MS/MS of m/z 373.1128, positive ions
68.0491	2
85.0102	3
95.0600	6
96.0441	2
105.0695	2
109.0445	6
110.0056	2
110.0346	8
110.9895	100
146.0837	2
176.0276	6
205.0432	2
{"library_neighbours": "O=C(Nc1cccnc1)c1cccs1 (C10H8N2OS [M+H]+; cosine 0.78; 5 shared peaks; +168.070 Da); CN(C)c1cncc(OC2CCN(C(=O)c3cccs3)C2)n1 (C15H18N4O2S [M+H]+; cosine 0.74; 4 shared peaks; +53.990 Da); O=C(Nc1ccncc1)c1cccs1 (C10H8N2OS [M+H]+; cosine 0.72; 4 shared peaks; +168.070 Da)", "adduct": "[M+H]+", "candidate_formulas": "C18H17FN4O2S (-0.3 ppm), C18H23ClFO3P (-0.6 ppm), C12H23Cl2FN6S (-2.9 ppm); 66 CHNOPSFCl formulas within 5 ppm", "formula": "C18H17FN4O2S", "precursor_ion": "C18H18FN4O2S+", "fragments": "176.0276 C8H6N3S+, 109.0445 C7H6F+, 95.0600 C5H7N2+", "smiles": "C1CN(C(=O)NCc2cccc(F)c2)CC1c1noc(-c2cccs2)n1", "instrument": "Orbitrap ID-X", "collision_energy": "60% (normalized)"}
